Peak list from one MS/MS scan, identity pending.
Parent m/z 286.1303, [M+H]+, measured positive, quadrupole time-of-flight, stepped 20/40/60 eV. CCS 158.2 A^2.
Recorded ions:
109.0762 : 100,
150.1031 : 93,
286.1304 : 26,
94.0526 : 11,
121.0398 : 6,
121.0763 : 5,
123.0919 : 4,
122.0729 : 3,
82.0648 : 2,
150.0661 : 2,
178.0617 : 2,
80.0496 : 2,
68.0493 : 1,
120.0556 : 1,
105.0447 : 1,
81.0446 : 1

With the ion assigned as [M+H]+, the free molecule has mass 286.1303 - 1.0073 = 285.1230.
Considering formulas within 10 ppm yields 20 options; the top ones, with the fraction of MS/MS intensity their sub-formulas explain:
C14H15N5O2 +1.6 ppm, 99%
C11H16FN5O3 -2.4 ppm, 99%
C12H20N3O3P -4.2 ppm, 99%
Parsimony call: C14H15N5O2 (+1.6 ppm, RDBE 10) beats C11H16FN5O3, which covers the fragments equally but needs more heteroatom kinds.
Main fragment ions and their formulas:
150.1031 C8H12N3+, loss of C6H4N2O2
123.0919 C7H11N2+, loss of C7H5N3O2
121.0763 C7H9N2+, loss of C7H7N3O2
121.0398 C6H5N2O+, loss of C8H11N3O
109.0762 C6H9N2+, loss of C8H7N3O2
94.0526 C5H6N2+, loss of C9H10N3O2
Annotation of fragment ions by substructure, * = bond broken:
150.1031 *CN1CCc2c(ncn2C)C1
123.0919 *CCc1c(C*)ncn1C
121.0763 *CCc1c(C*)ncn1C
It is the C14H15N5O2 compound drawn as Cn1cnc2c1CCN(Cc1nc(-c3ccoc3)no1)C2.
